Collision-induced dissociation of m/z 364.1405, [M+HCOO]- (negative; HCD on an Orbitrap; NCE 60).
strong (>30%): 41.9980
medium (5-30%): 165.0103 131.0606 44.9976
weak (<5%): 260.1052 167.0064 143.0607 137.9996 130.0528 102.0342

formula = C18H17N5O
smiles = C(N)(=O)Cn1c(Cn2c(C)nc3ccccc32)nc2ccccc21
